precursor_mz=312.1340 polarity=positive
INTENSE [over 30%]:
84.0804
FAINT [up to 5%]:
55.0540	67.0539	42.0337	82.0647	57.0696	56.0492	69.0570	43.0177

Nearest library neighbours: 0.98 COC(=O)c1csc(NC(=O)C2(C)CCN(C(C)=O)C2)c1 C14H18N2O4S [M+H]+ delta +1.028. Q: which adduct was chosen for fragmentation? [M+H]+. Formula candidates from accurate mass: C9H18F5N3O3 (-0.4 ppm), C17H17N3O3 (-0.9 ppm), C17H20ClF2N (+4.8 ppm); 19 CHNOPSFCl formulas within 5 ppm. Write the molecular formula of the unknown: C17H17N3O3. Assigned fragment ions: 84.0804 C5H10N+, 55.0540 C4H7+. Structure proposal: CC(=O)N1CCC(C)(c2nc(-c3cc4ccccc4o3)no2)C1. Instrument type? Orbitrap ID-X. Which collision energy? NCE 60%.
